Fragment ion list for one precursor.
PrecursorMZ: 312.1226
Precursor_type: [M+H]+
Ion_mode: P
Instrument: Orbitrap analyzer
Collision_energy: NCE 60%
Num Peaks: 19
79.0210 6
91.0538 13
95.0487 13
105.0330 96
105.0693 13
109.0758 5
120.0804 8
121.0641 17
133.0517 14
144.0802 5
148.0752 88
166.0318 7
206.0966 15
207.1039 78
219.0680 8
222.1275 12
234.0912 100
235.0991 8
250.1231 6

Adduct [M+H]+ -> M = 312.1226 - 1.0073 = 311.1153 Da
Of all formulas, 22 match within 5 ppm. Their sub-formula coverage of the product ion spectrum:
C18H17NO4 -1.4 ppm, 96%
C12H18N5O3P +1.9 ppm, 96%
C11H14FN7O3 +3.6 ppm, 96%
Tie-break: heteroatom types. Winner C18H17NO4 (-1.4 ppm, RDBE 11); runner-up C12H18N5O3P needs more element kinds.
Fragments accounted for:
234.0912 C16H12NO+, loss of C2H6O3
207.1039 C15H13N+, loss of C3H5O4
148.0752 C9H10NO+, loss of C9H8O3
121.0641 C8H9O+, loss of C10H9NO3
105.0330 C7H5O+, loss of C11H13NO3
Fragmentation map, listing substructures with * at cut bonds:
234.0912 *C(*)(c1ccccc1)C1C(=O)N(C)c2ccccc21
148.0752 *C1C(=O)N(C)c2ccccc21
105.0330 *C(*)(O)c1ccccc1
Record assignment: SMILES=COC(=O)C(O)(c1ccccc1)C1C(=O)N(C)c2ccccc21; formula=C18H17NO4
